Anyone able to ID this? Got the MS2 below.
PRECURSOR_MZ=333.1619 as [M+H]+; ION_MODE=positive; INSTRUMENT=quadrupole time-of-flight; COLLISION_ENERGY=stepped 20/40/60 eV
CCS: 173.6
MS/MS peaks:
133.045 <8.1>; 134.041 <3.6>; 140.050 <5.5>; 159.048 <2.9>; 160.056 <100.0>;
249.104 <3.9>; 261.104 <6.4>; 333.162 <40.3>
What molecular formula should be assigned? C18H21FN2O3. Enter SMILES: COC(=O)CN(Cc1cc(F)cc2cccnc12)C1CCOCC1.
